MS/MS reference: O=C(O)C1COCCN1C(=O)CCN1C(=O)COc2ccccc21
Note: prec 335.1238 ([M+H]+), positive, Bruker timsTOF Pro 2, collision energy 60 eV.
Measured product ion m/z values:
Mass | Int.
--- | ---
77.0397 | 18
79.0554 | 8
86.0610 | 6
106.0664 | 11
107.0499 | 29
134.0610 | 100
150.0552 | 5
162.0561 | 4
Ion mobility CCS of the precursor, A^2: 175.4
